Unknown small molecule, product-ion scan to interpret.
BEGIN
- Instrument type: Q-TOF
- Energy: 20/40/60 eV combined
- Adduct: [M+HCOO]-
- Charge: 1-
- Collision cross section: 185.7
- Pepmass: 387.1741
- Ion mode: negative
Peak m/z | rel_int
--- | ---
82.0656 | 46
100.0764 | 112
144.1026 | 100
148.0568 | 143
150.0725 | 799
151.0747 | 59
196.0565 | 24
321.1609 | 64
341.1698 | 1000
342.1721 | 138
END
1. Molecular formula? C17H24F2N2O3
2. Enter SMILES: CC(O)CC1COCCN1C(=O)NCC(C)c1ccc(F)cc1F
